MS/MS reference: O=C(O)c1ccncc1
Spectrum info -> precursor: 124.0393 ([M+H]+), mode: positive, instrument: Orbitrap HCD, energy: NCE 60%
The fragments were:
80.049 999 C5H6N+
96.044 548 C5H6NO+
53.038 536
79.041 169 C5H5N+
78.034 108 C5H4N+
124.039 98 C6H6NO2+
68.049 50
51.023 40
52.031 26
111.031 23
